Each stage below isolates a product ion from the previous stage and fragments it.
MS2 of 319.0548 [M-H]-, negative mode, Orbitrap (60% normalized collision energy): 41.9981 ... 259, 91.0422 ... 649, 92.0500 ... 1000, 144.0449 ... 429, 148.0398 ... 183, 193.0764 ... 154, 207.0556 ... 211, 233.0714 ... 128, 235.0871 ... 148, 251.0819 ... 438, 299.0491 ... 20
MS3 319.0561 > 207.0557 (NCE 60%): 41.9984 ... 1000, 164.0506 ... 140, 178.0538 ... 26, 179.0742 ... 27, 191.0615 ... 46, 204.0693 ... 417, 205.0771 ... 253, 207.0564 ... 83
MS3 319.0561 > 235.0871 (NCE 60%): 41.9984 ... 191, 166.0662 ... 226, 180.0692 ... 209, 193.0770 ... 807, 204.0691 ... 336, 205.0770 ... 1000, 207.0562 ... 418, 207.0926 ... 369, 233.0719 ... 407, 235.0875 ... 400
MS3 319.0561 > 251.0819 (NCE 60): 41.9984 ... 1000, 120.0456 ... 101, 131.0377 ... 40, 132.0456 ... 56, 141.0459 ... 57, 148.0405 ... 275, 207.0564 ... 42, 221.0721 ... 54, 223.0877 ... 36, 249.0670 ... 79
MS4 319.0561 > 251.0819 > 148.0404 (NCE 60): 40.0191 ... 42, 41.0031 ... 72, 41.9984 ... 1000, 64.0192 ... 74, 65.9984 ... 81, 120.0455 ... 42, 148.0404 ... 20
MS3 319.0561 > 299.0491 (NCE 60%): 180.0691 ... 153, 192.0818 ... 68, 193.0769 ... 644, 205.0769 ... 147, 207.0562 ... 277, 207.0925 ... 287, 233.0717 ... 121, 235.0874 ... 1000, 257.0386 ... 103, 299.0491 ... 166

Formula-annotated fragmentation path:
C15H12FN2O3S- -(FH)-> C15H11N2O3S-
Formula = C15H13FN2O3S
Smiles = O=C1CCc2cc(S(=O)(=O)Nc3ccccc3)c(F)cc2N1
